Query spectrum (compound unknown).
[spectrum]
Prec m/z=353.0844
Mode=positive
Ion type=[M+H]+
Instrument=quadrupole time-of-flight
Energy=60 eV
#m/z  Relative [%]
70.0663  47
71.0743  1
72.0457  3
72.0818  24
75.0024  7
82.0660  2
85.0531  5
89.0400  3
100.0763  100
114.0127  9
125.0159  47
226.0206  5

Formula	C15H17ClN4O2S
Smiles	CN1CCOC(C(=O)Nc2nnc(Cc3ccc(Cl)cc3)s2)C1
